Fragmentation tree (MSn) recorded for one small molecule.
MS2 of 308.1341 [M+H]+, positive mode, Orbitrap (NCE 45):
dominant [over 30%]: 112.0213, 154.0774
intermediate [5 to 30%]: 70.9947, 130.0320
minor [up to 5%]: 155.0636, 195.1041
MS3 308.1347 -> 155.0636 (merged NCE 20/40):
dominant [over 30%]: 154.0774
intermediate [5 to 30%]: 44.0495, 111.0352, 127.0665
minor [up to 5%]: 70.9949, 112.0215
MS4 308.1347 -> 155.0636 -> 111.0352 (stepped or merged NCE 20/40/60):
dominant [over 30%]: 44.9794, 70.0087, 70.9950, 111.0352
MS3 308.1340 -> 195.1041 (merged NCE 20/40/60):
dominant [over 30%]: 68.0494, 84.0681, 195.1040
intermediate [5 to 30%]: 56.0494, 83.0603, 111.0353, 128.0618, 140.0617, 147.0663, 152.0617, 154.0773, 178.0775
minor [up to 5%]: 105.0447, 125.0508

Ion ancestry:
C14H19FN5S+ -(C7H8FN3)-> C7H11N2S+
C14H19FN5S+ -(C5H7NS)-> C9H12FN4+
Formula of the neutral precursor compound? C14H18FN5S
Please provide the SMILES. Cc1nc(CN2CCN(c3ncnc(C)c3F)CC2)cs1
